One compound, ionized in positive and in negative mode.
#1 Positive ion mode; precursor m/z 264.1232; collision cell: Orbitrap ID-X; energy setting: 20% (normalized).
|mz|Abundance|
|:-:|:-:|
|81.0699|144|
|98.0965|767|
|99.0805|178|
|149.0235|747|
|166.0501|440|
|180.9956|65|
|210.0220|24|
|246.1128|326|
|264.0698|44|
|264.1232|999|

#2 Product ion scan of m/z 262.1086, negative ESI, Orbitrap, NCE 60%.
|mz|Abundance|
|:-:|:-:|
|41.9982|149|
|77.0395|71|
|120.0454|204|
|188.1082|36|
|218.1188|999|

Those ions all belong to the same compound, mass 263.1159 from 264.1232 as [M+H]+; 263.1159 from 262.1086 as [M-H]-.
What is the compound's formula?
C14H17NO4
Key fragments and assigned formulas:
from the [M-H]- precursor, 218.1188 C13H16NO2-, 188.1082 C12H14NO-, 120.0454 C7H6NO-, 77.0395 C6H5-, 41.9982 CNO-
Annotated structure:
CC1(C)OCCC1NC(=O)c1ccc(C(=O)O)cc1
